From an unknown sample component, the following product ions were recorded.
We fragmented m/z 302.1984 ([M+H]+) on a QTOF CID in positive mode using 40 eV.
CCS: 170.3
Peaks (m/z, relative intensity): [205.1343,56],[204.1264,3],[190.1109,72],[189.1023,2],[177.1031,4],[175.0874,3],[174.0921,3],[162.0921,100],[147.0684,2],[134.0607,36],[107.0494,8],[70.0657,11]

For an [M+H]+ ion, the uncharged species has mass 302.1984 - 1.0073 = 301.1911 Da.
Mass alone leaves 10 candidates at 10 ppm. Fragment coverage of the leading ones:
C13H24FN5O2 -0.9 ppm, 99%
C8H25ClFN9 +1.9 ppm, 49%
C16H23N5O +2.9 ppm, 100%
Candidate C16H23N5O preferred (+2.9 ppm, RDBE 8); candidates such as C13H24FN5O2 achieve the same coverage only with more heteroatom kinds.
Subformula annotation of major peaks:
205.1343 C12H17N2O+, loss of C4H7N3
177.1031 C10H13N2O+, loss of C6H11N3
175.0874 C10H11N2O+, loss of C6H13N3
162.0921 C10H12NO+, loss of C6H12N4
134.0607 C8H8NO+, loss of C8H16N4
107.0494 C7H7O+, loss of C9H17N5
70.0657 C4H8N+, loss of C12H16N4O
Annotated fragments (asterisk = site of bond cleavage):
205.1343 *CN1CCN(c2cccc(OC)c2)CC1
177.1031 *Oc1cccc(N2CCN(*)CC2)c1
175.0874 *Oc1cccc(N2CCN(*)CC2)c1
107.0494 *c1cccc(OC)c1
Result: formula C16H23N5O, SMILES COc1cccc(N2CCN(Cc3nnc(C)n3C)CC2)c1
